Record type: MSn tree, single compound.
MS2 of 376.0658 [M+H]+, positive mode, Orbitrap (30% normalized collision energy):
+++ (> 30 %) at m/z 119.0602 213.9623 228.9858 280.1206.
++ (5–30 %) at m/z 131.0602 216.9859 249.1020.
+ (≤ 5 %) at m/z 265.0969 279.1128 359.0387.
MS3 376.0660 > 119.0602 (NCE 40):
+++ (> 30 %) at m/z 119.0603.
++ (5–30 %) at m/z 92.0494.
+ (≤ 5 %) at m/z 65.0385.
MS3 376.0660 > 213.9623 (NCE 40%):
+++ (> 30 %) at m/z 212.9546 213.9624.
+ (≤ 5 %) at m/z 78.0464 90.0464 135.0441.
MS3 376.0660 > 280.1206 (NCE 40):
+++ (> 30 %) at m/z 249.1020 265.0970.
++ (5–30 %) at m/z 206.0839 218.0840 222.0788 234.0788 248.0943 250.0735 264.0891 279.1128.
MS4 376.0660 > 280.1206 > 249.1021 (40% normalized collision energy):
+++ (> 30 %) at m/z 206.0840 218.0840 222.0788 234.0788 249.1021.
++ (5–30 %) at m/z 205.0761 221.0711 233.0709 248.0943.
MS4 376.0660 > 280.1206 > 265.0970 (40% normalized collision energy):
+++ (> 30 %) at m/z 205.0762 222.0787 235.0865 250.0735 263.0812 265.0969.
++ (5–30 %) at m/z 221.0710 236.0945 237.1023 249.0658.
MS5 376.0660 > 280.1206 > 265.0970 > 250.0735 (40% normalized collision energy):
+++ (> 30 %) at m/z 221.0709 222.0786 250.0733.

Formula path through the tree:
C17H19BrN3O2+ -(C10H12BrNO2)-> C7H7N2+
C17H19BrN3O2+ -(C9H12N3)-> C8H7BrO2+
C17H19BrN3O2+ -(BrH3N)-> C17H16N2O2+ -(CH3O)-> C16H13N2O+
C17H19BrN3O2+ -(BrH3N)-> C17H16N2O2+ -(CH3)-> C16H13N2O2+ -(CH3)-> C15H10N2O2+
FORMULA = C17H18BrN3O2
SMILES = COc1cc(Br)cc(CNCc2nc3ccccc3[nH]2)c1OC
